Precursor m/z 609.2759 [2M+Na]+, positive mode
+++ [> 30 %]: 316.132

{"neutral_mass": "293.1427", "formula": "C16H20FNO3", "fragments": "316.132 C16H20FNNaO3+", "instrument": "Bruker timsTOF Pro 2", "collision_energy": "20/40/60 eV combined", "ccs": "238.0"}
